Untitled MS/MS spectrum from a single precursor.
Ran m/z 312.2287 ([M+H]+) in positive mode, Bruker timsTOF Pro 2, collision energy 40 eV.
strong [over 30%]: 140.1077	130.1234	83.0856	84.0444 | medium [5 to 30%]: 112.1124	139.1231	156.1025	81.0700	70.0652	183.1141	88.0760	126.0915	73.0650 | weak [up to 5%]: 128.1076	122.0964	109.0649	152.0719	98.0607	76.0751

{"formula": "C16H29N3O3", "smiles": "CCC1CN(C(=O)NC2CCC(C(=O)NC)CC2)CC(C)O1"}
